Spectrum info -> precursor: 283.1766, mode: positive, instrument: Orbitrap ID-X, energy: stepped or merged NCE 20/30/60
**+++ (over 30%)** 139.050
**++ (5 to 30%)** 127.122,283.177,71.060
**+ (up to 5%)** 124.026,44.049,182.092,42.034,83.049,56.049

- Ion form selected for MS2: [M+H]+
- Formula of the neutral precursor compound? C13H22N4O3
- Can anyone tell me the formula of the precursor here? C13H23N4O3+
- Main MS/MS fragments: 139.050 C6H7N2O2+; 127.122 C7H15N2+; 71.060 C3H7N2+
- SMILES: COc1nn(C)cc1C(=O)N1CCN(CC(C)O)CC1
